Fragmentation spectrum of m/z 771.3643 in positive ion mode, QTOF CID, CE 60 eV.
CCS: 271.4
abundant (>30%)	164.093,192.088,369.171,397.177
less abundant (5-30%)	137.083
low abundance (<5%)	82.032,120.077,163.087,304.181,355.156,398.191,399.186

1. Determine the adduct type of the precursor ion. [2M+Na]+
2. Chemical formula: C18H23FN6O2
3. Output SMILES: Cc1nnnn1C(Cc1ccc(F)cc1)C(=O)N1CCC(CC(N)=O)CC1
4. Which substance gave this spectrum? 2-{1-[3-(4-fluorophenyl)-2-(5-methyl-1H-1,2,3,4-tetrazol-1-yl)propanoyl]piperidin-4-yl}acetamide
